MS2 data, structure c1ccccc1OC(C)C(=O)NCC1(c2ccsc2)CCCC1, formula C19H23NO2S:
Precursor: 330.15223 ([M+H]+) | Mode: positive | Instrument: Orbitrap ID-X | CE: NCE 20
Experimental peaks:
{56.04930, 7};
{81.06957, 9};
{97.01038, 45};
{98.09613, 19};
{108.04401, 9};
{121.06460, 94};
{150.09120, 27};
{165.07330, 63};
{166.08633, 56};
{182.10009, 9};
{191.08897, 5};
{208.11583, 13};
{236.11113, 15};
{246.14964, 13};
{330.15317, 100}
